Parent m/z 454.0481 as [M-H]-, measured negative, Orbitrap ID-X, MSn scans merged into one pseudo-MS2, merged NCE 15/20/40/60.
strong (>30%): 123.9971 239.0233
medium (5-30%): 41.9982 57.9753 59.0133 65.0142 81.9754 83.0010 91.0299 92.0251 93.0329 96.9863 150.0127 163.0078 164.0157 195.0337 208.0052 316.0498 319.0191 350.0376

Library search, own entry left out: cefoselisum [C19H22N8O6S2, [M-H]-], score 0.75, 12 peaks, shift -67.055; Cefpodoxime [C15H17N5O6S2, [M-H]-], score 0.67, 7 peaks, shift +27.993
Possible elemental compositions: C15H18ClF3N5O2PS (-1.2 ppm), C26H15FNO2PS (+1.9 ppm), C13H13ClF3N7O6 (-3.1 ppm), C16H17N5O7S2 (-3.4 ppm); 176 CHNOPSFCl formulas within 5 ppm
Determine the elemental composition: C16H17N5O7S2
For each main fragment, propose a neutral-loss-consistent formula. 163.0078 C6H3N4S-, 150.0127 C6H4N3S-, 123.9971 C4H2N3S-, 81.9754 C3NS-, 41.9982 CNO-
Name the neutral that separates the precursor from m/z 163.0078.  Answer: C10H13NO7S
What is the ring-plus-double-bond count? 11
So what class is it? Beta lactams
Functional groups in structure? carboxylic acid; ester; amide; lactam; thioether; thiazole
Which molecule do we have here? cefotaxime
Annotated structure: CON=C(C(=O)NC1C(=O)N2C(C(=O)O)=C(COC(C)=O)CSC12)c1csc(N)n1
It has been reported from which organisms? Melodinus khasianus, Melodinus cochinchinensis
